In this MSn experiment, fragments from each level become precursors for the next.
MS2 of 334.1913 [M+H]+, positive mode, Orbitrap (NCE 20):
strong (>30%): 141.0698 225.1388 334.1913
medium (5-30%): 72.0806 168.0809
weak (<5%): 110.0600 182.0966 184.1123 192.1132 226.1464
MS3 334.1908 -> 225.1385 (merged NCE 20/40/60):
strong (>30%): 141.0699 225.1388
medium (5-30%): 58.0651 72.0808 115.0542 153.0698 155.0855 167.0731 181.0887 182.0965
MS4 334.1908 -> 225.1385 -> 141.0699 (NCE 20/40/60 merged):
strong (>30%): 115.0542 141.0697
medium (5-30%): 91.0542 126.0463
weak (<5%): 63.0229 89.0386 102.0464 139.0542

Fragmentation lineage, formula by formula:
C21H24N3O+ -(C6H7NO)-> C15H17N2+ -(C4H8N2)-> C11H9+
formula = C21H23N3O
smiles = CC(=NN1CCN(Cc2cccc3ccccc23)CC1)c1ccco1
